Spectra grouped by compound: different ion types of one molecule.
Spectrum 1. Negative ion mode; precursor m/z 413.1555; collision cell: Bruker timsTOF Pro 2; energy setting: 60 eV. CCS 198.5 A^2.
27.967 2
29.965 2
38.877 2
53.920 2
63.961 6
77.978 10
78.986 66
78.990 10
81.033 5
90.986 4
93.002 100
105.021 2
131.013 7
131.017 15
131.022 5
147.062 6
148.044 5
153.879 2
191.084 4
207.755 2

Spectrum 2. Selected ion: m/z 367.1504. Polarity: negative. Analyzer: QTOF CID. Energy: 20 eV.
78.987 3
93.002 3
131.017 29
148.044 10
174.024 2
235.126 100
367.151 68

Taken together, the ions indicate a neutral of 368.1573 from 413.1555 as [M+HCOO]-; 368.1577 from 367.1504 as [M-H]-.
Identify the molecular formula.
C18H25FN2O3S
Identify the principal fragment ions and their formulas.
from the [M-H]- precursor, 235.126 C13H16FN2O-; 148.044 C5H10NO2S-; 131.017 C5H7O2S-
Proposed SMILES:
CC1(Cc2ccc(F)cc2)CCCN1C(=O)NC1CCCS(=O)(=O)C1
